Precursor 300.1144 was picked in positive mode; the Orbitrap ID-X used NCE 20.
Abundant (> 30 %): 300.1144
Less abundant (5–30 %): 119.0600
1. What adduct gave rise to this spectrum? [M+H]+
2. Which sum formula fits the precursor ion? C16H15FN3O2+
3. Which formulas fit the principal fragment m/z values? 119.0600 C7H7N2+
4. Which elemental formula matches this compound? C16H14FN3O2
5. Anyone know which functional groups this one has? amide; benzene ring; pyrimidine; aryl fluoride
6. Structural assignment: O=C(c1ccnc(C2CC2)n1)N1CCOc2cccc(F)c21
